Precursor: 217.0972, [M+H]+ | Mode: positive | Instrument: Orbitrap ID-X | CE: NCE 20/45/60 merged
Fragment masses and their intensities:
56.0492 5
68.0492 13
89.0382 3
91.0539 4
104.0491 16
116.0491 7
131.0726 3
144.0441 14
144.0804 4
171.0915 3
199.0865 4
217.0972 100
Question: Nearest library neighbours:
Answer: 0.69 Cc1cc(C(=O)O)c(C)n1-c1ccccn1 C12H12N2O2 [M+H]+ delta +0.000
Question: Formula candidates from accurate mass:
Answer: C12H12N2O2 (+0.2 ppm), C9H16ClF3 (+3.1 ppm), C7H15F3N2S (-4.1 ppm), C7H13ClN6 (+4.2 ppm)
Question: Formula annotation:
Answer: C12H12N2O2
Question: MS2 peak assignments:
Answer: 199.0865 C12H11N2O+
Question: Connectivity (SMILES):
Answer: CCc1[nH]c(-c2ccccc2)nc1C(=O)O
